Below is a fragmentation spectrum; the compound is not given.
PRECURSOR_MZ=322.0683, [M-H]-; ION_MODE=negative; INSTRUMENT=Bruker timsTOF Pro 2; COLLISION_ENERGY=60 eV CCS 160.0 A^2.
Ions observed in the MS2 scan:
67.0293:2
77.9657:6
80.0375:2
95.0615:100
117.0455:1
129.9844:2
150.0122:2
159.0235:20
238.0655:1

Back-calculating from [M-H]-, 322.0683 + 1.0073 yields a neutral mass of 323.0756 Da.
76 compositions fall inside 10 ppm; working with C11H15F2N3O4S (+1.4 ppm; RDBE 5).
Interpreting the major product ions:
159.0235 C5H7N2O2S-, loss of C6H7F2NO2
95.0615 C5H7N2-, loss of C6H7F2NO4S
77.9657 NO2S-, loss of C11H14F2N2O2
Product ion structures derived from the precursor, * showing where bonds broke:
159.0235 *S(=O)(=O)c1cnn(CC)c1
95.0615 *c1cnn(CC)c1
Confirmed: C1(F)(F)CCN(S(=O)(=O)c2cnn(CC)c2)CC1C(=O)O (C11H15F2N3O4S).
